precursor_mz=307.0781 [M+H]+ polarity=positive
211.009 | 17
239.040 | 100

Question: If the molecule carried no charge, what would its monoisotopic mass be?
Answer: 306.0706
Question: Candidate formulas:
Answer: C14H15ClN4S (+0.7 ppm), C9H18ClF2N2O3P (-1.1 ppm), C10H20ClFO5S (+1.4 ppm), C11H15F5O2S (-1.5 ppm), C17H8F2N4 (-2.9 ppm); 31 CHNOPSFCl formulas within 5 ppm
Question: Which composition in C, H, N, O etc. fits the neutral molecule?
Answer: C14H15ClN4S
Question: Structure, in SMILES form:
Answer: n1ccn(CCCNc2nc3c(C)cc(Cl)cc3s2)c1
Question: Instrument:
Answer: Orbitrap ID-X
Question: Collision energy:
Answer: NCE 30%
